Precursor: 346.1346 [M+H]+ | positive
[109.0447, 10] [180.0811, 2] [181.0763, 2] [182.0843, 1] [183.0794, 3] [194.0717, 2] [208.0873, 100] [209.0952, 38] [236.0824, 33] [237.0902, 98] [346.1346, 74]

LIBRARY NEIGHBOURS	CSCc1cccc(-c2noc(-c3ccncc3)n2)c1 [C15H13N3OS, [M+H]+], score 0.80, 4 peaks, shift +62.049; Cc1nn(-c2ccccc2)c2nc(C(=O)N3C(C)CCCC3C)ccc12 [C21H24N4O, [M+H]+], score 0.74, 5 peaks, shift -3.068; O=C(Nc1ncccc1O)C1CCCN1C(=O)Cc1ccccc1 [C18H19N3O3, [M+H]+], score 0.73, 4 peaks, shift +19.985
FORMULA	C21H16FN3O
GROUPS	benzene ring, pyridine, pyrazole, aryl fluoride
SMILES	C(Oc1cccc(-c2[nH]ncc2-c2ccncc2)c1)c1ccc(F)cc1
NAME	LolCDE-IN-1
INSTRUMENT	Orbitrap ID-X
COLLISION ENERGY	stepped or merged NCE 20/45/60
